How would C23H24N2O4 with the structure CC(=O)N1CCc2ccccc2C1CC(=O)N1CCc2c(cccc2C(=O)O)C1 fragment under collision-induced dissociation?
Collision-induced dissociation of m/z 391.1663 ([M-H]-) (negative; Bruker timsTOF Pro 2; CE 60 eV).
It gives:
mz	abundance	assignment
115.056	0.13	C9H7-
117.071	0.02	C9H9-
127.057	0.02	C10H7-
130.067	0.18	C9H8N-
142.064	0.02
143.050	1.00	C10H7O-
145.065	0.05
172.078	0.11	C11H10NO-
184.076	0.11	C12H10NO-
Collision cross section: 195.7
